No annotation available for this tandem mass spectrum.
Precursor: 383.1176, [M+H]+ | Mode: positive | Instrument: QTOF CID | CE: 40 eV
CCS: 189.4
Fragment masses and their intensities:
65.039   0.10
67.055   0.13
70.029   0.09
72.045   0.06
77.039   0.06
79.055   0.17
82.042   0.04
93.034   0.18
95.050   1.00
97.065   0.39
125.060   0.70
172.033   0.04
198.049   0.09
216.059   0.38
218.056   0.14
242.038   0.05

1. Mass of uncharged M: 382.1096
2. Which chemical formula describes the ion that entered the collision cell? C18H21ClFN2O4+
3. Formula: C18H20ClFN2O4
4. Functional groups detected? methoxy, urea, benzene ring, morpholine, furan, aryl fluoride, aryl chloride
5. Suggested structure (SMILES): COCC(NC(=O)N1CCOC(c2ccc(F)c(Cl)c2)C1)c1ccco1
